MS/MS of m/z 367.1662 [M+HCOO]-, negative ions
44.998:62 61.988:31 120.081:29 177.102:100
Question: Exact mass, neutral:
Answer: 322.1681
Question: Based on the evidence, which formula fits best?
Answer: C20H22N2O2
Question: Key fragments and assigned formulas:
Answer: 120.081 C8H10N-
Question: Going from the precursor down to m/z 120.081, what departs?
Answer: C13H13NO4
Question: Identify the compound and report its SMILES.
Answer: Cc1ccc(NC(=O)CN2CC(c3ccccc3)CC2=O)cc1C
Question: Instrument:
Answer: Orbitrap ID-X
Question: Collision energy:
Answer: NCE 60
